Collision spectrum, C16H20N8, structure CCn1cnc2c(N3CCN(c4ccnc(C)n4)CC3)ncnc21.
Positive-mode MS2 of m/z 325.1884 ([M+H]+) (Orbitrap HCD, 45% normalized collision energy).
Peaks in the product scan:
strong (>30%): 136.0867 190.1086 216.1244
medium (5-30%): 162.1023 325.1880
weak (<5%): 162.0773 188.0932 217.1199
